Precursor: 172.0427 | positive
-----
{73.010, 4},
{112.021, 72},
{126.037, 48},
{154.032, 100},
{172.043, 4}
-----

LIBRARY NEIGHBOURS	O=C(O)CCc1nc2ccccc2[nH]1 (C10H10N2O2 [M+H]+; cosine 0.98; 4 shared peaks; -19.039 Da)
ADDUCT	[M+H]+
NEUTRAL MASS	171.0354
FORMULA	C7H9NO2S
PRECURSOR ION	C7H10NO2S+
FRAGMENTS	154.032 C7H8NOS+; 126.037 C6H8NS+; 112.021 C5H6NS+
SMILES	Cc1csc(CCC(=O)O)n1
NAME	3-(4-methyl-1,3-thiazol-2-yl)propanoic acid
INSTRUMENT	Orbitrap ID-X
COLLISION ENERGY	30% (normalized)
